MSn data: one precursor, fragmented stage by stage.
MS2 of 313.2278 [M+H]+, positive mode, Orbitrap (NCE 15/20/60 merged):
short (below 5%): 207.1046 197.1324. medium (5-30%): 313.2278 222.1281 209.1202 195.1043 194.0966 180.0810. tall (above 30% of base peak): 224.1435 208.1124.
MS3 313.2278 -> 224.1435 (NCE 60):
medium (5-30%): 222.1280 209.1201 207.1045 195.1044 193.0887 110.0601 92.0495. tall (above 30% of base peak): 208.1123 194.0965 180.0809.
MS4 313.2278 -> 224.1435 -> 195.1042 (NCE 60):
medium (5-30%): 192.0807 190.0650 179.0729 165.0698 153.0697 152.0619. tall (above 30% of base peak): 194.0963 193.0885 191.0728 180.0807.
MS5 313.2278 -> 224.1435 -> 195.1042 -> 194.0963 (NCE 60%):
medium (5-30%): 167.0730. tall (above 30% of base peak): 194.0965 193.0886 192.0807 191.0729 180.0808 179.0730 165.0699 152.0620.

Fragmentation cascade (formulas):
C20H29N2O+ -(C4H11NO)-> C16H18N+ -(C2H5)-> C14H13N+ -(H)-> C14H12N+
MolecularFormula:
C20H28N2O
Give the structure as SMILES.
c1(CC)cccc(CC)c1C(OCCN(C)C)c1ccncc1
